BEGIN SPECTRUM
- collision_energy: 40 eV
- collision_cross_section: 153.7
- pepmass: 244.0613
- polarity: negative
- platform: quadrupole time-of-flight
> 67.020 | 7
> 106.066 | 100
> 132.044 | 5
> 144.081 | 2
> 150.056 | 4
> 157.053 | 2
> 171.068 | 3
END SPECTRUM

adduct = [M-H]-
formula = C13H11NO4
smiles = Cc1cc(NC(=O)c2ccoc2)ccc1C(=O)O
name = 4-(furan-3-amido)-2-methylbenzoic acid
